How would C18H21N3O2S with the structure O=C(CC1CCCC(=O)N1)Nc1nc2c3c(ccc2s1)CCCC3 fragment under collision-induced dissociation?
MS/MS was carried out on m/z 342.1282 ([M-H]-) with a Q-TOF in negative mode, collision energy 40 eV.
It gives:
m/e,Int.
176.054,100
203.065,64
315.118,40
218.065,21
272.112,19
342.129,15
202.056,13
142.067,7
CCS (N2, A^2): 187.6
